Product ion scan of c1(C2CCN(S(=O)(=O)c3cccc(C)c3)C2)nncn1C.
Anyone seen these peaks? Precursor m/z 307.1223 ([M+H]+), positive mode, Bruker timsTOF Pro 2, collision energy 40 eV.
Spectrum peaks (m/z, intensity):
mass: 84.0558 91.0546 97.0638 108.0560 110.0715 124.0862 136.0875 151.0988 155.0172 215.0606 307.1236
Int.: 37 32 10 3 100 23 3 10 2 2 17
ion: [C3H6N3+] [C7H7+] - [C5H6N3+] [C5H8N3+] [C6H10N3+] [C7H10N3+] [C7H11N4+] [C7H7O2S+] [C7H11N4O2S+] [C14H19N4O2S+]
